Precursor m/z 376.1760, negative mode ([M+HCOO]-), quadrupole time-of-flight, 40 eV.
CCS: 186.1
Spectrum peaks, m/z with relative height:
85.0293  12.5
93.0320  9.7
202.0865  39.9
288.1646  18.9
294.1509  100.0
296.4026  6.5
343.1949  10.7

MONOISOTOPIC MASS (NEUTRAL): 331.1784
Candidate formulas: C17H27F2NOS (-1.0 ppm), C19H25NO4 (-1.7 ppm), C14H28F3NO2S (-4.5 ppm), C16H26FNO5 (-5.1 ppm), C17H22FN5O (-9.2 ppm); 27 CHNOPSFCl formulas within 10 ppm
What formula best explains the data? C19H25NO4
Determine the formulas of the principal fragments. 294.1509 C19H20NO2-, 202.0865 C12H12NO2-, 85.0293 C4H5O2-
What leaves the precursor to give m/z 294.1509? CH6O4
Which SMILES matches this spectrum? O=C(C1=CC(O)C(O)C(O)C1)N1CCCCC1Cc1ccccc1
Exam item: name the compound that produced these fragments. (1R,2S,3R)-5-(2-benzylpiperidine-1-carbonyl)cyclohex-4-ene-1,2,3-triol
